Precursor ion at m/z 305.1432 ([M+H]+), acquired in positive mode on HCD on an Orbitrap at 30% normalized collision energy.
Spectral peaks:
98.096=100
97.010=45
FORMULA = C15H20N4OS
PRECURSOR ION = C15H21N4OS+
FRAGMENTS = 98.096 C6H12N+; 97.010 C5H5S+
RDBE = 8
SMILES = s1cccc1CNC(=O)N1CCC(Cn2ccnc2)CC1
